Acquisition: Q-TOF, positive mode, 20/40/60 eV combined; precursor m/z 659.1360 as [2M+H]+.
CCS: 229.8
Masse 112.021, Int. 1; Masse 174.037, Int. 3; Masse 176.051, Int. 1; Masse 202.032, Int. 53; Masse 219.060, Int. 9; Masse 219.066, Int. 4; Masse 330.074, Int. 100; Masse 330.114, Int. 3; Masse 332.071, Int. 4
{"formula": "C16H15N3OS2", "groups": "amide, benzene ring, thiazole", "smiles": "Cc1nc(-c2cccc(C(=O)NC(C)c3nccs3)c2)cs1"}
